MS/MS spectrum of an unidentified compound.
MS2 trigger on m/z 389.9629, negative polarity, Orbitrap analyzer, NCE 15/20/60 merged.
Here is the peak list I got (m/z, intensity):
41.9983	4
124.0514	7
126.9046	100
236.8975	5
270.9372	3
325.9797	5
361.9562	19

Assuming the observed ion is [M-H]-, M is 389.9629 + 1.0073 = 390.9702 Da.
Allowing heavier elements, C11H11ClIN5O fits at +1.3 ppm (RDBE 8).
Key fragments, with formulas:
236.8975 C6H3ClI-, loss of C5H7N5O
126.9046 I-, loss of C11H10ClN5O; iodide
41.9983 CNO-, loss of C10H10ClIN4; cyanate
For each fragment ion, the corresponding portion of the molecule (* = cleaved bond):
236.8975 *c1cc(I)ccc1Cl
The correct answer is 2-chloro-5-iodo-N-(2-propyl-2H-tetrazol-5-yl)benzamide, C11H11ClIN5O, SMILES CCCn1nnc(NC(=O)c2cc(I)ccc2Cl)n1.
